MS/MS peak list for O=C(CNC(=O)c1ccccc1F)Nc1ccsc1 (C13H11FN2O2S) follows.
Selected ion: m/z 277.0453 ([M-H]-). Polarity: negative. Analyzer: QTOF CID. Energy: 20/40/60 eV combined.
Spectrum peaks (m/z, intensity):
abundant (> 30 %): m/z 181.008 [C7H5N2O2S-]
less abundant (5–30 %): m/z 75.024 [C6H3-], 95.030 [C6H4F-], 98.007 [C4H4NS-], 132.046 [C8H6NO-], 153.013 [C6H5N2OS-], 213.050 [C12H9N2S-], 257.039 [C13H9N2O2S-], 277.046 [C13H10FN2O2S-]
low abundance (≤ 5 %): m/z 96.999 [C4H3NS-], 102.035 [C7H4N-], 178.032 [C9H5FNO2-]
Collision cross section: 163.6
